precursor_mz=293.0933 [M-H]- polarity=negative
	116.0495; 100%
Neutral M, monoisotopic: 294.1004. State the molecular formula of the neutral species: C17H14N2O3. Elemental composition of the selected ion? C17H13N2O3-. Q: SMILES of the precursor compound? O=C(NC(C(=O)O)c1ccccc1)c1cc2ccccc2[nH]1. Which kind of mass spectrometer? Orbitrap ID-X. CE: 60% (normalized).
